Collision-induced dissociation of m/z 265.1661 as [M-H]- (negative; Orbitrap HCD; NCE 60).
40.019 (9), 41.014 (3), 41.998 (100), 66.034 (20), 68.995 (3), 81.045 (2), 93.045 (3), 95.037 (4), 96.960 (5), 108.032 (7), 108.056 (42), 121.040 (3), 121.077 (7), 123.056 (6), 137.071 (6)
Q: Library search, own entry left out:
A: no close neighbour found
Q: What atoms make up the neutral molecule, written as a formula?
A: C13H22N4O2
Q: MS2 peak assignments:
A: 121.040 C6H5N2O-; 108.056 C5H6N3-; 108.032 C5H4N2O-; 93.045 C5H5N2-; 66.034 C4H4N-; 41.998 CNO-; 40.019 C2H2N-
Q: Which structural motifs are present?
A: amide, alcohol
Q: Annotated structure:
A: CC(C)CC(O)CNC(=O)Cn1cc(C2CC2)nn1
